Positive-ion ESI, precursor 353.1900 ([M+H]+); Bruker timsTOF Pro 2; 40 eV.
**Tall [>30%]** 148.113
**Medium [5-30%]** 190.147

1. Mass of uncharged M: 352.1821
2. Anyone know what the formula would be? C18H28N2O3S
3. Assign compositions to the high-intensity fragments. 190.147 C12H18N2+; 148.113 C10H14N+
4. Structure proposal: C1COCCC1CS(=O)(=O)N1CCN(c2cc(C)ccc2C)CC1
